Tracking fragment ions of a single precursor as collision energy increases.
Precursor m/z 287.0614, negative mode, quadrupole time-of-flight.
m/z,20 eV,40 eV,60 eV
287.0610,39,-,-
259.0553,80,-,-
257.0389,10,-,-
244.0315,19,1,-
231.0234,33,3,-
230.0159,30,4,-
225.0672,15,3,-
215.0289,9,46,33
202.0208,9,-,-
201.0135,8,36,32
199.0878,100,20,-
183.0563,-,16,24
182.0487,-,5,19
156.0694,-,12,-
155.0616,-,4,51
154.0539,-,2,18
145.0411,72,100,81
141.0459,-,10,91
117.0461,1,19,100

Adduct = [M-H]-
Fragments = 259.0553 C13H11N2O2S-; 257.0389 C13H9N2O2S-; 244.0315 C12H8N2O2S-; 230.0159 C11H6N2O2S-; 215.0289 C11H7N2OS-; 201.0135 C10H5N2OS-; 145.0411 C8H5N2O-; 117.0461 C7H5N2-
Formula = C13H12N4O2S
Smiles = CCc1nnsc1C(=O)N1CC(=O)Nc2ccccc21
